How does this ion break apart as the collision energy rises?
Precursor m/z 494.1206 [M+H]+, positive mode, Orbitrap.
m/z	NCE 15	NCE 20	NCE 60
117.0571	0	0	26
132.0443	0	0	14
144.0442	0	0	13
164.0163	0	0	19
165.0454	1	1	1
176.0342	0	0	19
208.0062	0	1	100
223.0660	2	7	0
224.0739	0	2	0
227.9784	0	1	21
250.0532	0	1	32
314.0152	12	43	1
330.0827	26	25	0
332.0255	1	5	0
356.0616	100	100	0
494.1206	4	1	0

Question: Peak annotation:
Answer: 356.0616 C15H18NO5S2+, 330.0827 C14H20NO4S2+, 314.0152 C12H12NO5S2+, 250.0532 C12H12NO3S+, 132.0443 C8H6NO+
Question: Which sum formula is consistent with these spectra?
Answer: C22H24FN3O5S2
Question: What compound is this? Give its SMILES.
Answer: CCCS(=O)(=O)c1c(S(=O)(=O)CCC)c2ccccn2c1C(=O)NN=Cc1cccc(F)c1
